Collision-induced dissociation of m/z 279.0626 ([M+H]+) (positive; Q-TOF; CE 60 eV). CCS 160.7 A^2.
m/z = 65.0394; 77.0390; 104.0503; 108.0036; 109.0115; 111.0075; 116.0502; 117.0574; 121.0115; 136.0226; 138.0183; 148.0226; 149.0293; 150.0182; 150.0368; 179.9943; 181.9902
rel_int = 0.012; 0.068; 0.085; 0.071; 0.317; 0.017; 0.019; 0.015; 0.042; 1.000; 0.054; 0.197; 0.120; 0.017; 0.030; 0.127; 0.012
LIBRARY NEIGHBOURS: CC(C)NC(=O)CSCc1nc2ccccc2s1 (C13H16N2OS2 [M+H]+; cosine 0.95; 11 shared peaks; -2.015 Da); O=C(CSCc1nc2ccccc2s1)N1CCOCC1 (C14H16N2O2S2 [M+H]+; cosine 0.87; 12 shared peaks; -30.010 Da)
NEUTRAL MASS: 278.0548
CANDIDATE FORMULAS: C13H14N2OS2 (+2.0 ppm), C7H17Cl2FN4S (+6.6 ppm), C7H14ClF3N4S (-9.6 ppm); 56 CHNOPSFCl formulas within 10 ppm
FORMULA: C13H14N2OS2
NAME: 2-{[(1,3-benzothiazol-2-yl)methyl]sulfanyl}-N-(prop-2-en-1-yl)acetamide
SMILES: C=CCNC(=O)CSCc1nc2ccccc2s1
